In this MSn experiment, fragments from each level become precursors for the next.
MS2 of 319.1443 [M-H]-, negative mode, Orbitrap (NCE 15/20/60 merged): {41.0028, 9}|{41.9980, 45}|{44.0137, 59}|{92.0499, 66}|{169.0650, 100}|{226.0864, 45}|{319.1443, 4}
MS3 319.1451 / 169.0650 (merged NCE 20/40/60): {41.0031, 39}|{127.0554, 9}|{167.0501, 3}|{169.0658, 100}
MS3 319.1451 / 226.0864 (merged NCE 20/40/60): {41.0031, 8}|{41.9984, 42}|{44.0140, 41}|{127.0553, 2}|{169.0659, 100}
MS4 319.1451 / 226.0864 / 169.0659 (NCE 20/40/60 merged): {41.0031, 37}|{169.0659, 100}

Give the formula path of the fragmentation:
C20H19N2O2-, minus C8H10N2O gives C12H9O-
C20H19N2O2-, minus C6H7N gives C14H12NO2-, minus C2H3NO gives C12H9O-
Which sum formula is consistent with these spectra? C20H20N2O2
Putative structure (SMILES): O=C(NCCC(O)c1cccc2ccccc12)Nc1ccccc1
